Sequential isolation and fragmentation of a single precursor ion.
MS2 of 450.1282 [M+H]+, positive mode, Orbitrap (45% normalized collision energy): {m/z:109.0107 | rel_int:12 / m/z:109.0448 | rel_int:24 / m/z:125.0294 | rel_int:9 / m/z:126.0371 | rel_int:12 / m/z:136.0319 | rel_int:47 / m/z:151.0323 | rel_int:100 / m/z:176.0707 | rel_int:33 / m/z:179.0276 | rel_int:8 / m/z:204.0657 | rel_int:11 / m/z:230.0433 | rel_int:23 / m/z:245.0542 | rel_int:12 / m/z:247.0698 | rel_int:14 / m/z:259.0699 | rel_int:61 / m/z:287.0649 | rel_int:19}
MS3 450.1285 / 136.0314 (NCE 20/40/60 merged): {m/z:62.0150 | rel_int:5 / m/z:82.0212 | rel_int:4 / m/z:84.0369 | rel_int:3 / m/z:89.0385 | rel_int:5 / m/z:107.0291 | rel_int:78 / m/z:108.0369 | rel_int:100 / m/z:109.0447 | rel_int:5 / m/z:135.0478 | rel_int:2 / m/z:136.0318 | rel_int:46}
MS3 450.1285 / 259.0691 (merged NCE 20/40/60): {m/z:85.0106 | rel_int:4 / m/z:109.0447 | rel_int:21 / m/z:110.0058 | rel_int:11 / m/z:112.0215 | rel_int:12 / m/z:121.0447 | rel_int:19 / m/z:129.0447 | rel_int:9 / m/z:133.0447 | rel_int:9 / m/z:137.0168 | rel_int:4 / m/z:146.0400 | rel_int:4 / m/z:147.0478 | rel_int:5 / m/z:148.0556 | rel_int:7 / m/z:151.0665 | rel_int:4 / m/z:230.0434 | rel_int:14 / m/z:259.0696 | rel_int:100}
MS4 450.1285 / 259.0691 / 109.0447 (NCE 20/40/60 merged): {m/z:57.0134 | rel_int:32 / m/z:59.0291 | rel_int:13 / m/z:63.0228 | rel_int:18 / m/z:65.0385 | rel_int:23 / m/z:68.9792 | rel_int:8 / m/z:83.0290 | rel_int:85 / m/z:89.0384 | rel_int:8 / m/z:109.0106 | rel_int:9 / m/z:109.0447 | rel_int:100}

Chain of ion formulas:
C24H21FN3O3S+, minus C10H9NO3 gives C14H12FN2S+, minus C7H6N2S gives C7H6F+
Formula	C24H20FN3O3S
Class	Isoquinolines and derivatives / Isoquinolones and derivatives
Smiles	O=C1NCCc2c(OCC(=O)N3N=C(c4cccs4)CC3c3ccc(F)cc3)cccc21
